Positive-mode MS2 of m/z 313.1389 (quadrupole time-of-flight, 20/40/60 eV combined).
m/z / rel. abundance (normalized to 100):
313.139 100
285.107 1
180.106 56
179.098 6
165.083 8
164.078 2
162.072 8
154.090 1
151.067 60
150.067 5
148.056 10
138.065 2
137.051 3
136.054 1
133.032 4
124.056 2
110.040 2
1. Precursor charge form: [M+H]+
2. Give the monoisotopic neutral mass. 312.1308
3. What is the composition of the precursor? C15H22FN2O2S+
4. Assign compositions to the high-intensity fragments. 165.083 C9H10FN2+; 151.067 C8H8FN2+; 148.056 C9H7FN+
5. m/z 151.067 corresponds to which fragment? C8H8FN2+
6. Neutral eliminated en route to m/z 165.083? C6H12O2S
7. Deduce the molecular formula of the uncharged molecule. C15H21FN2O2S
8. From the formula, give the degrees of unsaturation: 6
9. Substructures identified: aniline nitrogen; benzene ring; aryl fluoride
10. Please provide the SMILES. CN1CCCN(CC2CCS(=O)(=O)C2)c2cc(F)ccc21
11. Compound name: 3-[(8-fluoro-5-methyl-2,3,4,5-tetrahydro-1H-1,5-benzodiazepin-1-yl)methyl]-1lambda6-thiolane-1,1-dione
